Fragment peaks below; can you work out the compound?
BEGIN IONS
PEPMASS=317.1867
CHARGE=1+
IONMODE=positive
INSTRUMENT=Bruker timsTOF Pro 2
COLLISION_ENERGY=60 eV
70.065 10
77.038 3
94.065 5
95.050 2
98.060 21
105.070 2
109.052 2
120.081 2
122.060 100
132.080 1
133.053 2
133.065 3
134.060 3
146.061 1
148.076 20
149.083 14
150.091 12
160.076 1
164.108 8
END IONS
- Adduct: [M+H]+
- Monoisotopic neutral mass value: 316.1787
- Composition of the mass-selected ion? C18H25N2O3+
- Dominant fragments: 164.108 C10H14NO+, 150.091 C9H12NO+, 149.083 C9H11NO+, 148.076 C9H10NO+, 122.060 C7H8NO+, 98.060 C5H8NO+, 94.065 C6H8N+, 70.065 C4H8N+
- Suggest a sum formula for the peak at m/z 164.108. C10H14NO+
- The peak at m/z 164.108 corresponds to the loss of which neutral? C8H11NO2
- Any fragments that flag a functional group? 77.038 = phenyl
- Empirical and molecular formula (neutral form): C18H24N2O3
- RDBE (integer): 8
- SMILES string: CC(C)Oc1ccc2c(c1)CCCN2C(=O)C1CCCC(=O)N1
